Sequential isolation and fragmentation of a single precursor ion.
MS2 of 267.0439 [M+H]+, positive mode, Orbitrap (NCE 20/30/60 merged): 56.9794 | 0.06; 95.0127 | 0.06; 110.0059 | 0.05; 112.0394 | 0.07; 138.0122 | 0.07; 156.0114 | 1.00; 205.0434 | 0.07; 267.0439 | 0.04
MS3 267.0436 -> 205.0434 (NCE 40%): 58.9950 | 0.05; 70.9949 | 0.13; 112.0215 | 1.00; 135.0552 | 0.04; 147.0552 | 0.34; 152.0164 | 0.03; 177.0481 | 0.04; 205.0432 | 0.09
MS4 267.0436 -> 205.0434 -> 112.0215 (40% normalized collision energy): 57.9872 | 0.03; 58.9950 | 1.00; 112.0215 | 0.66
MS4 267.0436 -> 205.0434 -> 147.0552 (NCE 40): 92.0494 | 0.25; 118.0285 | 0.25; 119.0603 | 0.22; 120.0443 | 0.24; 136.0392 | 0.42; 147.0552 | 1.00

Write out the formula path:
C11H11N2O4S+ -(CH2O3)-> C10H9N2OS+ -(C5H3NO)-> C5H6NS+
C11H11N2O4S+ -(CH2O3)-> C10H9N2OS+ -(C2H2S)-> C8H7N2O+
1. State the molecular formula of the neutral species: C11H10N2O4S
2. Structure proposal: O=C(O)c1csc(CCNC(=O)c2ccco2)n1
3. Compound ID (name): 2-{2-[(furan-2-yl)formamido]ethyl}-1,3-thiazole-4-carboxylic acid
